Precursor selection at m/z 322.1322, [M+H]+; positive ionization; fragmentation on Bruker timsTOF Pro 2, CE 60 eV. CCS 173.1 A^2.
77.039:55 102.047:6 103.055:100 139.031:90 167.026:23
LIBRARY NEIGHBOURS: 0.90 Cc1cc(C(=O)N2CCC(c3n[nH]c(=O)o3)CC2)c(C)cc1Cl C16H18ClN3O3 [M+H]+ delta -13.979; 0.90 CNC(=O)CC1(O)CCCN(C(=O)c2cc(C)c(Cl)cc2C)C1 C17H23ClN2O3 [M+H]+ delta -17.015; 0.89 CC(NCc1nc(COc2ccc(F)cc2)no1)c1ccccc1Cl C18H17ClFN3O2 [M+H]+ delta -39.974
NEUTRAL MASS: 321.1244
CANDIDATE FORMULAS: C16H20ClN3O2 (+1.6 ppm), C14H25ClNO3P (-3.5 ppm), C10H22ClF2N3O4 (-5.5 ppm), C19H16FN3O (-8.8 ppm), C12H16ClN9 (+10.0 ppm); 45 CHNOPSFCl formulas within 10 ppm
FORMULA: C16H20ClN3O2
FRAGMENTS: 167.026 C9H8ClO+; 139.031 C8H8Cl+; 103.055 C8H7+; 102.047 C8H6+; 77.039 C6H5+
DIAGNOSTIC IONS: 77.039 = phenyl
SMILES: Cc1cc(C(=O)N2CCC3C(C2)NC(=O)N3C)c(C)cc1Cl
